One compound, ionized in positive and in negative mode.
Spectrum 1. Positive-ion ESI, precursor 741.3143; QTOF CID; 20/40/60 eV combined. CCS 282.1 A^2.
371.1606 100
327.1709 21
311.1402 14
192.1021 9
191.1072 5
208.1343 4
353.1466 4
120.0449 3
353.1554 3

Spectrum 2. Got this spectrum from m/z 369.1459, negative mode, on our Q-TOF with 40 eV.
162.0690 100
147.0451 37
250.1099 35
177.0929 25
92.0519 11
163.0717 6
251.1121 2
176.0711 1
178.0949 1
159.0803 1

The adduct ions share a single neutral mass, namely 370.1535 from 741.3143 as [2M+H]+; 370.1532 from 369.1459 as [M-H]-.
formula	C20H22N2O5
fragments	from the [M-H]- precursor, 250.1099 C13H16NO4-; 177.0929 C11H13O2-; 162.0690 C10H10O2-; 147.0451 C9H7O2-; 92.0519 C6H6N-
name	2-{6,7-dimethoxy-2-[2-(pyridin-3-yl)acetyl]-1,2,3,4-tetrahydroisoquinolin-1-yl}acetic acid
smiles	COc1cc2c(cc1OC)C(CC(=O)O)N(C(=O)Cc1cccnc1)CC2
